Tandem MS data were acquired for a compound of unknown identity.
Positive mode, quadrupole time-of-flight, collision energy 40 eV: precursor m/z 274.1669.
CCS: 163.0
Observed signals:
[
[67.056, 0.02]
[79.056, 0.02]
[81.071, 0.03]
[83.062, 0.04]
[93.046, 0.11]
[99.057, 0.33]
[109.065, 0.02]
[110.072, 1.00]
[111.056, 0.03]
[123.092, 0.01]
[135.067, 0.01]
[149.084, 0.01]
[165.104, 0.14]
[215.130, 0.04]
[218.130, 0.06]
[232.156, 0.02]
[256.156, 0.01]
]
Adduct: [M+H]+
Formula: C14H19N5O
Groups: aniline nitrogen; pyrimidine
Smiles: c1(NC2CCC(Cc3nnc(C)o3)C2)ncc(C)cn1
